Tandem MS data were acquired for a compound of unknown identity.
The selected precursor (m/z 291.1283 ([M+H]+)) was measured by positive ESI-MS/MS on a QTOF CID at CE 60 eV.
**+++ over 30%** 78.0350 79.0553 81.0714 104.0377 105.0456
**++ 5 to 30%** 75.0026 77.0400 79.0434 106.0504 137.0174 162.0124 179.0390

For [M+H]+ the neutral molecule weighs 291.1283 - 1.0073 = 290.1210.
29 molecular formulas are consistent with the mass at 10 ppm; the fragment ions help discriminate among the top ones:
C14H18N4OS +3.1 ppm, 98%
C12H20FN2O3P +5.1 ppm, 97%
C11H16F2N4O3 +6.8 ppm, 100%
C16H19ClN2O +8.4 ppm, 96%
Product-ion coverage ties C14H18N4OS with C11H16F2N4O3; formula assigned as C14H18N4OS (+3.1 ppm, RDBE 8).
Fragments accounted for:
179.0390 C7H7N4S+, loss of C7H12O
81.0714 C6H9+, loss of C8H10N4OS
79.0553 C6H7+, loss of C8H12N4OS
78.0350 C5H4N+, loss of C9H15N3OS
77.0400 C6H5+, loss of C8H14N4OS
Matched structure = N-(2-methoxycyclohexyl)-5-(pyridin-2-yl)-1,3,4-thiadiazol-2-amine, C14H18N4OS, COC1CCCCC1Nc1nnc(-c2ccccn2)s1
